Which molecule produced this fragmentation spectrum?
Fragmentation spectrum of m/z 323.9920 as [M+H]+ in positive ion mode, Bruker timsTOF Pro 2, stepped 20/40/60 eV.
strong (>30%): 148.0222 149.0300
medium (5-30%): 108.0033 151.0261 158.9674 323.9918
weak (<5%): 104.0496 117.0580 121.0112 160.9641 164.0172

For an [M+H]+ ion, the uncharged species has mass 323.9920 - 1.0073 = 322.9847 Da.
Mass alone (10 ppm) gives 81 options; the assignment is C14H10ClNO2S2, error +1.8 ppm, RDBE 10.
Reading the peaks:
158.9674 C6H4ClOS+, loss of C8H7NOS
149.0300 C8H7NS+, loss of C6H4ClO2S
148.0222 C8H6NS+, loss of C6H5ClO2S
108.0033 C6H4S+, loss of C8H7ClNO2S
Assigned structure O=S(=O)(Cc1nc2ccccc2s1)c1ccc(Cl)cc1; molecular formula C14H10ClNO2S2.
